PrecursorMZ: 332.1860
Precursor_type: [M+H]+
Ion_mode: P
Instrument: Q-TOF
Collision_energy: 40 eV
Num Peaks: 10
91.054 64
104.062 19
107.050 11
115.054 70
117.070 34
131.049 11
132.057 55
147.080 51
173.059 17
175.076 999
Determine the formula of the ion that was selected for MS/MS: C19H26NO4+
Proposed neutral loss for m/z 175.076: C8H15NO2
What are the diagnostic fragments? 91.054 = benzyl/tropylium
Top-ranked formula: C19H25NO4
Ring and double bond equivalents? 8
Substructures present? amide; alcohol; methoxy; benzene ring
Compound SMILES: COc1ccc(C(=O)NC2CC(O)C23CCOCC3)cc1C1CC1
Which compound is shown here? 3-cyclopropyl-N-[(1R,3R)-3-hydroxy-7-oxaspiro[3.5]nonan-1-yl]-4-methoxybenzamide
